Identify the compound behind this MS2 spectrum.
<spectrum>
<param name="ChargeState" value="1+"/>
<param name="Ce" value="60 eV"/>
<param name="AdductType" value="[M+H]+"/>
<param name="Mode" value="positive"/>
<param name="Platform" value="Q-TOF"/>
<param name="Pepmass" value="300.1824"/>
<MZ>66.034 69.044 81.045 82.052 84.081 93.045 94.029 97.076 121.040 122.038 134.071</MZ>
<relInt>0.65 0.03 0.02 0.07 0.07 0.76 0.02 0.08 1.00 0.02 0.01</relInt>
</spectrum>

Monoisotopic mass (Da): 299.1746
Parent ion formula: C16H22N5O+
Exercise: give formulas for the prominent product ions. 121.040 C6H5N2O+, 93.045 C5H5N2+, 66.034 C4H4N+
Which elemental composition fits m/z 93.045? C5H5N2+
Mass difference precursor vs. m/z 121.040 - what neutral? C10H17N3
Is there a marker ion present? 84.081 = tetrahydropyridinium (piperidine type)
What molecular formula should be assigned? C16H21N5O
How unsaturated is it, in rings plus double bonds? 9
Contained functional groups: amide; piperidine; imidazole; pyrimidine
Canonical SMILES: CCc1nccn1C1CCCN(C(=O)c2cncnc2C)C1
